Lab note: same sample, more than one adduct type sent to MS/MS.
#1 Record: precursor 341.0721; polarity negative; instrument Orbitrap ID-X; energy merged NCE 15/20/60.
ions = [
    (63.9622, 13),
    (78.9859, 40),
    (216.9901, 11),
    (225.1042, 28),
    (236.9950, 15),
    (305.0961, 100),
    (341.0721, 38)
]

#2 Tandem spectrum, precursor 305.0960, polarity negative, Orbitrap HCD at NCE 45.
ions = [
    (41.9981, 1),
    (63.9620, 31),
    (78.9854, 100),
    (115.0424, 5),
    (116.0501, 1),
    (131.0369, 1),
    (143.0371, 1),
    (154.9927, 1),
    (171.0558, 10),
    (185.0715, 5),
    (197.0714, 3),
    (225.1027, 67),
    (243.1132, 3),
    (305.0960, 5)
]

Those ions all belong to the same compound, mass 306.1027 from 341.0721 as [M+Cl]-; 306.1033 from 305.0960 as [M-H]-.
{"formula": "C15H18N2O3S", "fragments": "from the [M+Cl]- precursor, 305.0961 C15H17N2O3S-, 78.9859 CH3O2S-, 63.9622 O2S-", "smiles": "C1(S(C)(=O)=O)CCCN(C(=O)c2ccc3cc[nH]c3c2)C1"}
